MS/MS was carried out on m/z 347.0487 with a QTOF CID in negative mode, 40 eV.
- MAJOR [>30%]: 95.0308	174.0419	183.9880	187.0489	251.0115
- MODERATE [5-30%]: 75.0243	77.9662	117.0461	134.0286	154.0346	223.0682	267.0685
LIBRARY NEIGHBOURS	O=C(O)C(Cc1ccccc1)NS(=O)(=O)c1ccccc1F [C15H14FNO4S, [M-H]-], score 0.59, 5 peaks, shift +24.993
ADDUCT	[M-H]-
FORMULA	C14H12F4N2O2S
FRAGMENTS	267.0685 C14H9F4N-, 251.0115 C8H6F3N2O2S-, 183.9880 C7H3FNO2S-, 77.9662 NO2S-, 75.0243 C6H3-
SMILES	NS(=O)(=O)c1ccc(NCc2ccccc2F)cc1C(F)(F)F
NAME	4-{[(2-fluorophenyl)methyl]amino}-2-(trifluoromethyl)benzene-1-sulfonamide
